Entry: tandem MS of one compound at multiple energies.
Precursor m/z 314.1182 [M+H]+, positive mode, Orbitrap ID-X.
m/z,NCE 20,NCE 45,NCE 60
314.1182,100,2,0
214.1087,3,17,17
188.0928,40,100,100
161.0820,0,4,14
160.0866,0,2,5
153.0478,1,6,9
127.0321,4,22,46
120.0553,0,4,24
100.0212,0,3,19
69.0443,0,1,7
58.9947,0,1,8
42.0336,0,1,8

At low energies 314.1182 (C14H16N7S+) dominates the spectrum; 188.0928 (C9H10N5+) does so at high energies.
FORMULA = C14H15N7S
SMILES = c1cnn(-c2ccc(N3CCN(c4nccs4)CC3)nn2)c1
